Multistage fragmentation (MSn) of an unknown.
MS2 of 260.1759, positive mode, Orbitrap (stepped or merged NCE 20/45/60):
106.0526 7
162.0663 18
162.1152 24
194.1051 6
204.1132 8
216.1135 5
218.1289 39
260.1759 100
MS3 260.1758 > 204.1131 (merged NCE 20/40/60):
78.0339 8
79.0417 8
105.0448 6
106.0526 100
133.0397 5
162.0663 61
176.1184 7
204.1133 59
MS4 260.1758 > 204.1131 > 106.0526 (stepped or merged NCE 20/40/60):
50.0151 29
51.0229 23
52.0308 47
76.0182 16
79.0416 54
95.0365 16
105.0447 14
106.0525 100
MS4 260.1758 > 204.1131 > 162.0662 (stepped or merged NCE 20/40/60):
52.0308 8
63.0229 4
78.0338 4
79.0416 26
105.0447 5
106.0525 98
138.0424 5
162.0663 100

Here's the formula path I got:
C15H22N3O+ -(C4H8)-> C11H14N3O+ -(C5H8NO)-> C6H6N2+
C15H22N3O+ -(C4H8)-> C11H14N3O+ -(C3H6)-> C8H8N3O+
1. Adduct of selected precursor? [M+H]+
2. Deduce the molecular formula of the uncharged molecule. C15H21N3O
3. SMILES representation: CC1CN(C(=O)c2ccnc(N3CCC(C)C3)c2)C1
